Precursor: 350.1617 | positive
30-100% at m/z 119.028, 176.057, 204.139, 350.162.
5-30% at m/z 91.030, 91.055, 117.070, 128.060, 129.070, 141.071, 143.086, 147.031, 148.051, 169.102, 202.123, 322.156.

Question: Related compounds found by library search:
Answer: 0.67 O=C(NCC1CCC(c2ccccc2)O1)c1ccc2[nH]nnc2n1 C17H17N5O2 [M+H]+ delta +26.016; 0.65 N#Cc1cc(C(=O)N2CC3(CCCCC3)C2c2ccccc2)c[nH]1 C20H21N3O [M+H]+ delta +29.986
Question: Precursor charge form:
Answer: [M+H]+
Question: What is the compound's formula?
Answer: C19H19N5O2
Question: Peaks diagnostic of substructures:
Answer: 91.055 = benzyl/tropylium
Question: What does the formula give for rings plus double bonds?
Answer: 13
Question: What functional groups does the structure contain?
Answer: amide, benzene ring, pyridine, pyrrolidine
Question: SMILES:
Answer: O=C(c1ccc2[nH]nnc2n1)N1CC(c2ccccc2)C2COCCC21
Question: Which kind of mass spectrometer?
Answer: Bruker timsTOF Pro 2
Question: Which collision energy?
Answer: stepped 20/40/60 eV
Question: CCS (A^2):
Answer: 186.8
